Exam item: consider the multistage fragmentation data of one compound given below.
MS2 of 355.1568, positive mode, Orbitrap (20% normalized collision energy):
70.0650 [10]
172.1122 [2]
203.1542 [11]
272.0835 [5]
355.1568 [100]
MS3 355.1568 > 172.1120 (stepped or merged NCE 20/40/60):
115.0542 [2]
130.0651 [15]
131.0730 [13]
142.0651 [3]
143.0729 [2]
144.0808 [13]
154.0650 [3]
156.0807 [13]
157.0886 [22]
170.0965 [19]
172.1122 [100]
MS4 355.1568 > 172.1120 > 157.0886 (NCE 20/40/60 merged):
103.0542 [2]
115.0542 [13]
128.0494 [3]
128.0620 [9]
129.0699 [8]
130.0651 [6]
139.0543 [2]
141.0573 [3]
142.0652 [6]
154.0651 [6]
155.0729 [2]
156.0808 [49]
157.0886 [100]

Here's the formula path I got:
C21H24ClN2O+ -(C9H10ClNO)-> C12H14N+ -(CH3)-> C11H11N+
So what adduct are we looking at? [M+H]+
What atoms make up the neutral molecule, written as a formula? C21H23ClN2O
Elucidated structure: Cc1ccc2c(c1)C1CN(C)CCC1N2C(=O)Cc1ccc(Cl)cc1
Name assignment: 5-[(4-chlorophenyl)acetyl]-2,8-dimethyl-2,3,4,4a,5,9b-hexahydro-1H-pyrido[4,3-b]indole
